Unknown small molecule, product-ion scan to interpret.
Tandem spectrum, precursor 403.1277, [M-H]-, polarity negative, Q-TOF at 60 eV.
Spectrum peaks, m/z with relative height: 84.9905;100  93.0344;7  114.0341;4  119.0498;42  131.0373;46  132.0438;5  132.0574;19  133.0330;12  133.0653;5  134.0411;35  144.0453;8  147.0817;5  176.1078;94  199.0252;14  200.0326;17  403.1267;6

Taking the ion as [M-H]-, the neutral mass is 403.1277 + 1.0073 = 404.1350 Da.
Q: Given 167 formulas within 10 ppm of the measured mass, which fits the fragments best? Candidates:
C12H21F4N6O3P +0.2 ppm, 97%
C21H19F3N2O3 +0.5 ppm, 100%
C14H19F3N8OS -1.2 ppm, 100%
C16H22F6N2OS -1.8 ppm, 97%
Coverage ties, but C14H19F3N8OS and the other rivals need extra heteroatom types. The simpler C21H19F3N2O3 is right (+0.5 ppm; RDBE 12).
Going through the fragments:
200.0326 C9H5F3NO-, loss of C12H13NO2
199.0252 C9H4F3NO-, loss of C12H14NO2
176.1078 C11H14NO-, loss of C10H4F3NO2
144.0453 C9H6NO-, loss of C12H12F3NO2
132.0574 C9H8O-, loss of C12H10F3N2O2
131.0373 C8H5NO-, loss of C13H13F3NO2
119.0498 C8H7O-, loss of C13H11F3N2O2
93.0344 C6H5O-, loss of C15H13F3N2O2
84.9905 CF3O-, loss of C20H18N2O2
Structural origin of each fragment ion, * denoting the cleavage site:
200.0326 *c1cc2ccc(OC(F)(F)F)cc2[nH]1
199.0252 *c1cc2ccc(OC(F)(F)F)cc2[nH]1
176.1078 *N1CCC(c2ccc(O)cc2)CC1
144.0453 *C(=O)c1cc2ccc(*)cc2[nH]1
Output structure O=C(c1cc2ccc(OC(F)(F)F)cc2[nH]1)N1CCC(c2ccc(O)cc2)CC1, formula C21H19F3N2O3.
